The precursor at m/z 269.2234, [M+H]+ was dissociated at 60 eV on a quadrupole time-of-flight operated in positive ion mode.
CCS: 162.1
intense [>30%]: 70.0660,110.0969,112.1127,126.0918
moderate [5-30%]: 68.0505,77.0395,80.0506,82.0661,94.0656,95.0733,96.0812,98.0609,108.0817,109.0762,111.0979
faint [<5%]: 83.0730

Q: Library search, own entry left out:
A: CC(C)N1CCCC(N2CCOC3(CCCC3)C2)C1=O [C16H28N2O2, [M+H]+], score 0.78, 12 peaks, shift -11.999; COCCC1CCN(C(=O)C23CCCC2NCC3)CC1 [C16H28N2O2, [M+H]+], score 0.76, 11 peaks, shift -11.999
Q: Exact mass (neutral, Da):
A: 268.2151
Q: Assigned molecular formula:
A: C15H28N2O2
Q: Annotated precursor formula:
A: C15H29N2O2+
Q: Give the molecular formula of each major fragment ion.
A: 112.1127 C7H14N+, 110.0969 C7H12N+, 70.0660 C4H8N+
Q: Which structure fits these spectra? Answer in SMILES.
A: CC1CN(C2CCCN(C(C)C)C2=O)C(C)(C)CO1
